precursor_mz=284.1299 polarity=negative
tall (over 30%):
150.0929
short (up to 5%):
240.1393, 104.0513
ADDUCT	[M-H]-
CANDIDATE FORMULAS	C17H19NO3 (+2.4 ppm), C15H21F2NS (+3.2 ppm), C12H20ClN5O (+5.4 ppm), C11H21F2NO5 (-5.6 ppm), C11H20N5O2P (+6.0 ppm); 23 CHNOPSFCl formulas within 10 ppm
FORMULA	C17H19NO3
FRAGMENTS	240.1393 C16H18NO-; 150.0929 C9H12NO-
SMILES	C1CC2CC1C1C(C(=O)NCc3cccc(C(=O)O)c3)C21
INSTRUMENT	Bruker timsTOF Pro 2
COLLISION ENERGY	40 eV
CCS	183.4
